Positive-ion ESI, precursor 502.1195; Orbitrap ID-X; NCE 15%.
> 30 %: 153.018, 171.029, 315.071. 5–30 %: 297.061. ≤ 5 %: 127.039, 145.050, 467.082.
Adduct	[M+NH4]+
Formula	C20H20O14
Precursor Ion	C20H24NO14+
Fragments	315.071 C13H15O9+; 297.061 C13H13O8+; 171.029 C7H7O5+; 153.018 C7H5O4+; 127.039 C6H7O3+
Np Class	Shikimates and Phenylpropanoids > Phenolic acids (C6-C1)
Smiles	O=C(OCC1OC(OC(=O)c2cc(O)c(O)c(O)c2)C(O)C(O)C1O)c1cc(O)c(O)c(O)c1
Reported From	Phyllanthus emblica, Terminalia chebula, Vachellia tortilis and others
